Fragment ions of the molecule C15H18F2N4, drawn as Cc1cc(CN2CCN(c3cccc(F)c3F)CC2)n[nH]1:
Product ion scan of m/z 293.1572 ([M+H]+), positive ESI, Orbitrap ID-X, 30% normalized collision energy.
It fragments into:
95.0603 100 = C5H7N2+ | 197.0885 8 = C10H11F2N2+ | 199.1042 50 = C10H13F2N2+ | 293.1575 29 = C15H19F2N4+
